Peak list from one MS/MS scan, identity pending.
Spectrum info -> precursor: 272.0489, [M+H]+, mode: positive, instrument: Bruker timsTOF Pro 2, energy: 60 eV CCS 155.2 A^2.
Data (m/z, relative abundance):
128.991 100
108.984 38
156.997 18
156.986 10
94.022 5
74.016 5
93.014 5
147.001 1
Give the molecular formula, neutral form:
C12H11ClFNO3
Annotated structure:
O=C(O)C1CCCN1C(=O)c1ccc(F)c(Cl)c1
Identity:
(2R)-1-(3-chloro-4-fluorobenzoyl)pyrrolidine-2-carboxylic acid
